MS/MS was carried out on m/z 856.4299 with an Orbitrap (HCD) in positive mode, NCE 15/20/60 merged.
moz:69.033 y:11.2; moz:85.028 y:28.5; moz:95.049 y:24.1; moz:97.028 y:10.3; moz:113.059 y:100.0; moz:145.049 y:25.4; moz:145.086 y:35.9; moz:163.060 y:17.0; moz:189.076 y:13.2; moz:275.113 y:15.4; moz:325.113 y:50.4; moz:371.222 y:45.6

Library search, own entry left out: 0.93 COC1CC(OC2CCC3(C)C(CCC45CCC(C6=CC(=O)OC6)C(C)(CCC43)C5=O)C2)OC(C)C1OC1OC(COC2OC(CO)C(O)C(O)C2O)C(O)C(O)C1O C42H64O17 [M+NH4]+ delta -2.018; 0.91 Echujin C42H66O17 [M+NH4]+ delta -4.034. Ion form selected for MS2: [M+NH4]+. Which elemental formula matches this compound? C42H62O17. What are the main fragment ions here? 371.222 C23H31O4+; 325.113 C12H21O10+; 163.060 C6H11O5+; 145.086 C7H13O3+; 145.049 C6H9O4+; 113.059 C6H9O2+; 95.049 C6H7O+; 85.028 C4H5O2+.
